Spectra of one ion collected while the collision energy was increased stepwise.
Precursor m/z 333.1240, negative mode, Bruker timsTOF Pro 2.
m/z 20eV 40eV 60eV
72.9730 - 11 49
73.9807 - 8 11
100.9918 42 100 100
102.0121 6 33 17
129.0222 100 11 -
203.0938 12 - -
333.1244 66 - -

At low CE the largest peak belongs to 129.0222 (C5H6ClN2-); by high CE, 100.9918 (C3H2ClN2-) is largest.
- Which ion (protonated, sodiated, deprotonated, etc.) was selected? [M-H]-
- Major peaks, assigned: 203.0938 C10H11N4O-; 129.0222 C5H6ClN2-; 100.9918 C3H2ClN2-
- Molecular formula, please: C15H19ClN6O
- Predicted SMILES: C1(NC(=O)c2c(Cl)cnn2CC)CCCN(c2cccnn2)C1
